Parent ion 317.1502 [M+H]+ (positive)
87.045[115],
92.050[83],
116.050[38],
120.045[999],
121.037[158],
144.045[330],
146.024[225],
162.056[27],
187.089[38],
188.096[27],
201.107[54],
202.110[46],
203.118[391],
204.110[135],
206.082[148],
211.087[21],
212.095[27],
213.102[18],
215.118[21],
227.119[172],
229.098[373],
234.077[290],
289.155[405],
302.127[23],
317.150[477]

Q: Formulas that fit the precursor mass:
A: C17H20N2O4 (+1.9 ppm), C15H25FN2S2 (-4.4 ppm), C10H25FN4O2S2 (+8.3 ppm); 46 CHNOPSFCl formulas within 10 ppm
Q: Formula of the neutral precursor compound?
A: C17H20N2O4
Q: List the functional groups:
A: amide, benzene ring
Q: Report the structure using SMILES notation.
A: CC(C)c1cnc(-c2ccc(NC(=O)C3COCCO3)cc2)o1
Q: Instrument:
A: Bruker timsTOF Pro 2
Q: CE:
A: 40 eV
Q: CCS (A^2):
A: 185.3
